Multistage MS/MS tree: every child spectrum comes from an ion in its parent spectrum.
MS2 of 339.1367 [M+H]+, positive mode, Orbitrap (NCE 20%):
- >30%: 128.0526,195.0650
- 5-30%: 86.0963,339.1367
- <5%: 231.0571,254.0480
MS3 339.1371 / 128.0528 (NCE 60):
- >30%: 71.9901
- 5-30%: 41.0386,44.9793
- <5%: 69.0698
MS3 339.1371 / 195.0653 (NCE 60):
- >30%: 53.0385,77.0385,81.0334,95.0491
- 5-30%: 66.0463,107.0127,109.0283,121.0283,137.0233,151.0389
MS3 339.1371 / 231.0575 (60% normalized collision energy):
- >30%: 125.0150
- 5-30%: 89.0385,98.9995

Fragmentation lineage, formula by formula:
C16H23N2O4S+, minus C10H13NO4 gives C6H10NS+
C16H23N2O4S+, minus C6H12N2S gives C10H11O4+
C16H23N2O4S+, minus C4H12O3 gives C12H11N2OS+
FORMULA: C16H22N2O4S
SMILES: COc1cc(C(=O)NC(=S)N2CCCCC2)cc(OC)c1OC
